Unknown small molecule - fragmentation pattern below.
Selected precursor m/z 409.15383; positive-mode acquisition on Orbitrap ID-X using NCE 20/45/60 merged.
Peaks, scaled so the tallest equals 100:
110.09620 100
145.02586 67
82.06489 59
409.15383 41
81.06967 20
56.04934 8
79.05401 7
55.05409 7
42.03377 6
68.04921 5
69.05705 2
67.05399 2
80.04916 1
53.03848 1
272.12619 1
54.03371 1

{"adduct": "[M+H]+", "neutral_mass": "408.1461", "precursor_ion": "C21H21F4N2O2+", "fragments": "145.02586 C7H4F3+; 110.09620 C7H12N+; 82.06489 C5H8N+; 81.06967 C6H9+; 79.05401 C6H7+; 56.04934 C3H6N+; 55.05409 C4H7+; 42.03377 C2H4N+", "formula": "C21H20F4N2O2", "rdbe": "11", "groups": "tertiary amine, carbamate, benzene ring, piperidine, aryl fluoride", "smiles": "O=C(OC1CN2CCC1CC2)N(Cc1cc(F)c(F)c(F)c1)c1cccc(F)c1", "name": "Tarafenacin"}
